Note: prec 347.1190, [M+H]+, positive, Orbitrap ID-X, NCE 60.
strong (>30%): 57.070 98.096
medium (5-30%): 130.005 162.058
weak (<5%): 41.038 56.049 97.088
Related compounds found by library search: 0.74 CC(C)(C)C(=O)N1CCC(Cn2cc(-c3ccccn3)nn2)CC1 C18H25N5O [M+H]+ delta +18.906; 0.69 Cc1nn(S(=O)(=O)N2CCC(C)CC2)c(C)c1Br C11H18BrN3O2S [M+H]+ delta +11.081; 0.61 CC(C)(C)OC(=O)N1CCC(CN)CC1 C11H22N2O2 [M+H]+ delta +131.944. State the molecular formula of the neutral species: C15H23ClN2O3S. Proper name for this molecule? 3-chloro-4-{[1-(2-methylpropanesulfonyl)piperidin-4-yl]methoxy}pyridine. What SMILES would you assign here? CC(C)CS(=O)(=O)N1CCC(COc2ccncc2Cl)CC1.
